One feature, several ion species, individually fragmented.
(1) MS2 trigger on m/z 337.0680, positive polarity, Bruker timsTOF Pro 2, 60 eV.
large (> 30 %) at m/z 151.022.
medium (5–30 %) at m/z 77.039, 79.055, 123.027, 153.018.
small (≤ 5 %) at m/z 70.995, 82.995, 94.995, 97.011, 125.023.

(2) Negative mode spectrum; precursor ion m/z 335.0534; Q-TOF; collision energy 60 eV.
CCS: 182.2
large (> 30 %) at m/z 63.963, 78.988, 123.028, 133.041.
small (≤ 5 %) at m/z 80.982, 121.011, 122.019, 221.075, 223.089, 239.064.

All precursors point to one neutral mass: 336.0607 from 337.0680 as [M+H]+; 336.0607 from 335.0534 as [M-H]-.
FORMULA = C15H16N2O3S2
FRAGMENTS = from the [M-H]- precursor, 133.041 C7H5N2O-, 123.028 C7H7S-, 121.011 C7H5S-, 78.988 CH3O2S-, 63.963 O2S-
SMILES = CS(=O)(=O)Nc1ccccc1NC(=O)c1cc2c(s1)CCC2
